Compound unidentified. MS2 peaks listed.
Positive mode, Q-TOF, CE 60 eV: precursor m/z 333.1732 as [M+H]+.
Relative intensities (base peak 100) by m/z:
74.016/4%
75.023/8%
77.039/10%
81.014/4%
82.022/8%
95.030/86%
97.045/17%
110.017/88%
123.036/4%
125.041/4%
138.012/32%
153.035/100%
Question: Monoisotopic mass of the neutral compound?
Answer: 332.1649
Question: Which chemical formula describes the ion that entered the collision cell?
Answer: C17H22FN4O2+
Question: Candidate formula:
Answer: C17H21FN4O2
Question: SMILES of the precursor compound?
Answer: CCn1cnnc1C1CCN(C(=O)c2cc(F)ccc2OC)CC1
